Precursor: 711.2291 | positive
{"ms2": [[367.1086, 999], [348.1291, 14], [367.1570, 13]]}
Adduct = [2M+Na]+
Neutral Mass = 344.1195
Formula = C18H20N2O3S
Precursor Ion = C36H40N4NaO6S2+
Fragments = 367.1086 C18H20N2NaO3S+
Instrument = Bruker timsTOF Pro 2
Collision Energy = 60 eV
Ccs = 261.0
